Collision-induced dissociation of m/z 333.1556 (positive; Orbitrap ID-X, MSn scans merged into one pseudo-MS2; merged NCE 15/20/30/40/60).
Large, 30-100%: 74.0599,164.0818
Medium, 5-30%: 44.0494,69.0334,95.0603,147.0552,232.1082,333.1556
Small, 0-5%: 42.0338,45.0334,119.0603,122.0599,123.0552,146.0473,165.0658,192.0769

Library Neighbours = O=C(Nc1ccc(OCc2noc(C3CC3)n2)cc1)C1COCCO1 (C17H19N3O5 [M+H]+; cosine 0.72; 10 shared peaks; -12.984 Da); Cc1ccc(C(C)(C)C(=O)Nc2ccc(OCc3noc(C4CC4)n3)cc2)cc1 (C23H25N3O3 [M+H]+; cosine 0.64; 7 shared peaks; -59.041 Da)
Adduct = [M+H]+
Formula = C16H20N4O4
Fragments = 164.0818 C8H10N3O+, 74.0599 C3H8NO+, 44.0494 C2H6N+
Rdbe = 9
Smiles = COCC(N)C(=O)Nc1ccc(OCc2noc(C3CC3)n2)cc1
